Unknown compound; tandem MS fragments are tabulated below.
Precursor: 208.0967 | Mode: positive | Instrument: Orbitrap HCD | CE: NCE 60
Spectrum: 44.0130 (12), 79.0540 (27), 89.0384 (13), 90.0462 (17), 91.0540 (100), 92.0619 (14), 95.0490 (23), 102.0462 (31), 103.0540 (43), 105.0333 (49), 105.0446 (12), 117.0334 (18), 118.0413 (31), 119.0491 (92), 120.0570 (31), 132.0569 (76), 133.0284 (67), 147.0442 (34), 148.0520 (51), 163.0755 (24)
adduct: [M+H]+
formula: C11H13NO3
smiles: COc1ccc(C=CC(N)=O)cc1OC
name: 3,4-Dimethoxycinnamamide
